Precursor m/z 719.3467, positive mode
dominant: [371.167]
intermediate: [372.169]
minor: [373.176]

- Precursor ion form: [2M+Na]+
- Which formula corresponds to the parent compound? C15H23F3N4O2
- MS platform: Bruker timsTOF Pro 2
- Collision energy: 20/40/60 eV combined
- CCS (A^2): 261.5
